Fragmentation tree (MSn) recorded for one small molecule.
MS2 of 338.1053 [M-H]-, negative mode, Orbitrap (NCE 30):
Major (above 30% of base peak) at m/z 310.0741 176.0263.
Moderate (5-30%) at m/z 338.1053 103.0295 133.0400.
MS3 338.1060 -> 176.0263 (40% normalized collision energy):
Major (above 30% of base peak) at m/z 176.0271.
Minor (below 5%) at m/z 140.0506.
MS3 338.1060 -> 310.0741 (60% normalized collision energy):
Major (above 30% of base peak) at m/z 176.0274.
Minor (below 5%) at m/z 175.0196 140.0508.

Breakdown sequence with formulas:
C19H17ClN3O- -(C2H4)-> C17H13ClN3O-
1. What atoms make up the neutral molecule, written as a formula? C19H18ClN3O
2. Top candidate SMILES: CCn1cc(-c2ccc(Cl)cc2)cc1C(=O)NCc1cccnc1
3. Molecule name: 4-(4-CHLOROPHENYL)-1-ETHYL-N-[(PYRIDIN-3-YL)METHYL]-1H-PYRROLE-2-CARBOXAMIDE
